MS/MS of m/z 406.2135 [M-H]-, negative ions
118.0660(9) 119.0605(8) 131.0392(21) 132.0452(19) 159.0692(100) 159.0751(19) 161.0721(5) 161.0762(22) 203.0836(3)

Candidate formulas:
C24H29N3O3 (-0.3 ppm), C20H33F3NO2P (+1.7 ppm), C17H35ClN5O2P (-2.2 ppm), C17H26FN9O2 (+3.5 ppm), C11H31ClFN9O4 (+8.9 ppm); 64 CHNOPSFCl formulas within 10 ppm
Formula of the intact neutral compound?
C24H29N3O3
Functional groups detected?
amide; lactam; alcohol; tertiary amine; benzene ring; piperidine
Best-matching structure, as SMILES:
O=C1CCCc2cc(C(=O)NCc3ccccc3CN3CCC(O)CC3)ccc2N1
MS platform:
Bruker timsTOF Pro 2
Energy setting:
60 eV
Collision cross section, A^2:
201.1
